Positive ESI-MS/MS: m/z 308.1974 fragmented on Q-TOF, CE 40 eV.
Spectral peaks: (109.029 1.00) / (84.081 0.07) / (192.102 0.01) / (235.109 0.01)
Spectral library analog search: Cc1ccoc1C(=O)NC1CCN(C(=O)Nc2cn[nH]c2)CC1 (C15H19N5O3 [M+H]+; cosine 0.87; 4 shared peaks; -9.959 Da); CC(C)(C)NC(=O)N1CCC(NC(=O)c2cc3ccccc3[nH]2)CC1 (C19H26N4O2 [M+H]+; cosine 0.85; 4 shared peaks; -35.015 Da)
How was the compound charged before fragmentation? [M+H]+
Formulas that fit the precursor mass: C9H25N9OS (-0.5 ppm), C16H25N3O3 (+1.7 ppm), C11H26ClN7O (+4.5 ppm); 14 CHNOPSFCl formulas within 10 ppm
Based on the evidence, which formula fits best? C16H25N3O3
What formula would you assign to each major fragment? 109.029 C6H5O2+, 84.081 C5H10N+
Please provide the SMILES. Cc1occc1C(=O)NC1CCN(C(=O)NCC(C)C)CC1
Identified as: 4-(2-methylfuran-3-amido)-N-(2-methylpropyl)piperidine-1-carboxamide
